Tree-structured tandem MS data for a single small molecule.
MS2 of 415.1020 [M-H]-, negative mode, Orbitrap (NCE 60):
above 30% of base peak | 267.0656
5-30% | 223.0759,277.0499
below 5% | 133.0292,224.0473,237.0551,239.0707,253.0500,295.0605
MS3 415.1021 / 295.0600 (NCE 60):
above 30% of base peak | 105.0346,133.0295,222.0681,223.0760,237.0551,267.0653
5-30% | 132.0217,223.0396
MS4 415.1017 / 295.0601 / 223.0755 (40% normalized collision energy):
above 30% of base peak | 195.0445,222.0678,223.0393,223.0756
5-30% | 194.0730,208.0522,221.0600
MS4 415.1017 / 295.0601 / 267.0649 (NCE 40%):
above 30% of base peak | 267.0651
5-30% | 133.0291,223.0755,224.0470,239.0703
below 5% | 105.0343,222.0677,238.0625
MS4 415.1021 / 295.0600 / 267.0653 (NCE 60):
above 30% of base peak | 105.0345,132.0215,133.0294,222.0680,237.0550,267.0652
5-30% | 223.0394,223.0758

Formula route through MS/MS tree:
C21H19O9-, minus C4H8O4 gives C17H11O5-, minus C2O3 gives C15H11O2-
C21H19O9-, minus C4H8O4 gives C17H11O5-, minus CO gives C16H11O4-
C21H19O9-, minus C4H8O4 gives C17H11O5-, minus CO gives C16H11O4-
1. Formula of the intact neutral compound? C21H20O9
2. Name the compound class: Isoflavonoid C-glycosides
3. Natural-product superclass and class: Shikimates and Phenylpropanoids; Isoflavonoids
4. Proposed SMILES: O=c1c(-c2ccc(O)cc2)coc2c(C3OC(CO)C(O)C(O)C3O)c(O)ccc12
5. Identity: Puerarin
6. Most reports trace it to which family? Fabaceae
